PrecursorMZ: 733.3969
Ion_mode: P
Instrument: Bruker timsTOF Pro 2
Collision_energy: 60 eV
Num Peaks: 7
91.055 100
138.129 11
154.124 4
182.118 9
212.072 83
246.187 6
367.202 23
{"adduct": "[2M+H]+", "neutral_mass": "366.1943", "formula": "C22H26N2O3", "precursor_ion": "C44H53N4O6+", "diagnostic_ions": "91.055 = benzyl/tropylium", "smiles": "O=C(c1ccc(OCc2ccccc2)nc1)N1CCC(C2CCCO2)CC1"}
